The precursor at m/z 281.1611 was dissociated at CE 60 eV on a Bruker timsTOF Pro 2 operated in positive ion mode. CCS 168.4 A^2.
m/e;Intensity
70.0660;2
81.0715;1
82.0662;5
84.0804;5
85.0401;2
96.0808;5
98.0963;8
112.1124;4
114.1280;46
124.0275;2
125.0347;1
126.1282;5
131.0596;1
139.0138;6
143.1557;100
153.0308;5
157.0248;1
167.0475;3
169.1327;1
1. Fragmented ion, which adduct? [M+H]+
2. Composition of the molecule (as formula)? C13H20N4O3
3. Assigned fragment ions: 98.0963 C6H12N+; 96.0808 C6H10N+; 84.0804 C5H10N+
4. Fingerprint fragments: 84.0804 = tetrahydropyridinium (piperidine type)
5. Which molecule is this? 4,6-dimethoxy-N-[(piperidin-3-yl)methyl]pyrimidine-5-carboxamide
6. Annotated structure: COc1ncnc(OC)c1C(=O)NCC1CCCNC1
